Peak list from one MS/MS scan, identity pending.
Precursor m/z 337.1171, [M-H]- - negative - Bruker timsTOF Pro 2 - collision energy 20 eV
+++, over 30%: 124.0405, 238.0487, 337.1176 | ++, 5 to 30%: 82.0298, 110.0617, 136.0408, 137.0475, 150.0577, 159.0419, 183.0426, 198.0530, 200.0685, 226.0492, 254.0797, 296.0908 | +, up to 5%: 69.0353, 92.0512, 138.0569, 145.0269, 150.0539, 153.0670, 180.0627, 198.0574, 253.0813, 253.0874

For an [M-H]- ion, the uncharged species has mass 337.1171 + 1.0073 = 338.1244 Da.
Formula: C17H17F3N2O2, +0.5 ppm, RDBE 9 (one of 69 candidates at 10 ppm).
Interpretation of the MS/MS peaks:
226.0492 C11H7F3NO-, loss of C6H9NO
200.0685 C10H9F3N-, loss of C7H7NO2
183.0426 C10H6F3-, loss of C7H10N2O2
159.0419 C8H6F3-, loss of C9H10N2O2
136.0408 C7H6NO2-, loss of C10H10F3N
124.0405 C6H6NO2-, loss of C11H10F3N
110.0617 C6H8NO-, loss of C11H8F3NO
Substructure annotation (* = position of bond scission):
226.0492 *C(=O)NC1CC1c1ccc(C(F)(F)F)cc1
200.0685 *NC1CC1c1ccc(C(F)(F)F)cc1
183.0426 *C1CC1c1ccc(C(F)(F)F)cc1
159.0419 *C(*)c1ccc(C(F)(F)F)cc1
Structure: Cc1noc(C)c1CC(=O)NC1CC1c1ccc(C(F)(F)F)cc1 (C17H17F3N2O2).
